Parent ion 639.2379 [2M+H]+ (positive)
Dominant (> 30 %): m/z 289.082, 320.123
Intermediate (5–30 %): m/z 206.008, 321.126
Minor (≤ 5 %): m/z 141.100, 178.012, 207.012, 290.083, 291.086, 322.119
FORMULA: C16H18FN3OS
PRECURSOR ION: C32H37F2N6O2S2+
SMILES: CNC1CCCN(C(=O)c2cnc(-c3ccccc3F)s2)C1
INSTRUMENT: Bruker timsTOF Pro 2
COLLISION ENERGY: 20/40/60 eV combined
CCS: 228.9
